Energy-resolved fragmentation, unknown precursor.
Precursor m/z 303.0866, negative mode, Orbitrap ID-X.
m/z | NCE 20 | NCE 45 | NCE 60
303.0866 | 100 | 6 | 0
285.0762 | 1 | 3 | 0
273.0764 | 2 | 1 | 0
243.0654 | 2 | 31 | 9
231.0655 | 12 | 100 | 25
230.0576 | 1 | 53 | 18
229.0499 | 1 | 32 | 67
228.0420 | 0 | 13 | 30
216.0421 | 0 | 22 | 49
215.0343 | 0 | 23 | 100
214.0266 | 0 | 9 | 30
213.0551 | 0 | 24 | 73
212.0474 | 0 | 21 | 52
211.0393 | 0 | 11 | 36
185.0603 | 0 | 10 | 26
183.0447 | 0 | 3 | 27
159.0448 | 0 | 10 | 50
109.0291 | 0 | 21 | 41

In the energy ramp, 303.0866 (C16H15O6-) starts as the base peak and 215.0343 (C12H7O4-) ends as it.
Question: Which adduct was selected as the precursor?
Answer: [M-H]-
Question: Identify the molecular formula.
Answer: C16H16O6
Question: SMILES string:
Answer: OCC1(O)COc2cc(O)ccc2-c2cc(O)c(O)cc2C1
Question: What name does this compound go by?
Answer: (R)-7-(Hydroxymethyl)-7,8-dihydro-6H-dibenzo[b,d]oxocine-3,7,10,11-tetraol
Question: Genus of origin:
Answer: Biancaea
